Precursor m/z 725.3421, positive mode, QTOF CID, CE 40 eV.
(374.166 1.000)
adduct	[2M+Na]+
neutral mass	351.1758
formula	C18H23F2N3O2
